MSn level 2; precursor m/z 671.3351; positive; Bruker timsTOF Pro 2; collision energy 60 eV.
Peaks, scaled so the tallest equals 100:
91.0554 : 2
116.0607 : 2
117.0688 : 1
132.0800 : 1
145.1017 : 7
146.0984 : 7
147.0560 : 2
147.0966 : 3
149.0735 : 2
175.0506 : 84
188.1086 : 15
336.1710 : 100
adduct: [2M+H]+
formula: C20H21N3O2
fragments: 336.1710 C20H22N3O2+, 188.1086 C12H14NO+, 175.0506 C9H7N2O2+
smiles: CC1CN(C(=O)c2ccc3c(c2)[nH]c(=O)n3C)CCc2ccccc21
